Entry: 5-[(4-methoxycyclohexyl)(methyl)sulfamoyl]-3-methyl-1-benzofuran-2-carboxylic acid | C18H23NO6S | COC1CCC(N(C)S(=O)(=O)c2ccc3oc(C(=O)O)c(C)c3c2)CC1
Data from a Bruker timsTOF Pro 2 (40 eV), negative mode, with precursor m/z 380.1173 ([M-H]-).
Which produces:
strong (>30%): 146.0374 194.0042 130.0420 336.1272 166.0091
medium (5-30%): 206.0855 308.1330 165.0017 145.0292 196.0438
CCS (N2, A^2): 210.2
